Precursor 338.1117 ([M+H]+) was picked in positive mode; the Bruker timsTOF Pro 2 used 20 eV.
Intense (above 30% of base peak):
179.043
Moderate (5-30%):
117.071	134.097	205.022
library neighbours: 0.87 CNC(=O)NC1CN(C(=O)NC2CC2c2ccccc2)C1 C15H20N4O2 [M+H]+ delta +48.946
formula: C16H14F3N3O2
fragments: 205.022 C7H4F3N2O2+; 179.043 C6H6F3N2O+
smiles: O=C(Nc1cc(C(F)(F)F)c[nH]c1=O)NC1CC1c1ccccc1
name: 1-[2-oxo-5-(trifluoromethyl)-1,2-dihydropyridin-3-yl]-3-(2-phenylcyclopropyl)urea
